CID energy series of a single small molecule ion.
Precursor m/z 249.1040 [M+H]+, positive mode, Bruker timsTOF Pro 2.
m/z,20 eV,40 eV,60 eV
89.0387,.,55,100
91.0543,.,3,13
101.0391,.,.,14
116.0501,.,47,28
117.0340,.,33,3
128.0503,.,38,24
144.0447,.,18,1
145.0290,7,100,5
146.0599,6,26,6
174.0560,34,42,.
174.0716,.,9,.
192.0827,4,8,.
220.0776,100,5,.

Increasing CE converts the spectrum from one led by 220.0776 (C12H11FNO2+) to one led by 89.0387 (C7H5+).
Q: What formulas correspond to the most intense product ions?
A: 220.0776 C12H11FNO2+, 174.0560 C10H8NO2+, 146.0599 C9H8NO+, 145.0290 C9H5O2+, 144.0447 C9H6NO+, 128.0503 C6H7FNO+, 117.0340 C8H5O+, 116.0501 C5H7FNO+
Q: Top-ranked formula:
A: C13H13FN2O2
Q: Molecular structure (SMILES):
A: O=C1NCC(C(=O)N2CC(F)C2)c2ccccc21
Q: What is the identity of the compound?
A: 4-(3-fluoroazetidine-1-carbonyl)-1,2,3,4-tetrahydroisoquinolin-1-one
